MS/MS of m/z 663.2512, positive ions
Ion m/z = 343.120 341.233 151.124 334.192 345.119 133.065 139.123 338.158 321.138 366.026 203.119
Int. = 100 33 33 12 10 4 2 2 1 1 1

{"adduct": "[2M+Na]+", "formula": "C15H20N4O2S", "smiles": "O=C(NCC1CC1)C1CSCN1C(=O)c1cc(C2CC2)[nH]n1", "name": "3-(5-cyclopropyl-1H-pyrazole-3-carbonyl)-N-(cyclopropylmethyl)-1,3-thiazolidine-4-carboxamide", "instrument": "Bruker timsTOF Pro 2", "collision_energy": "20/40/60 eV combined", "ccs": "256.2"}
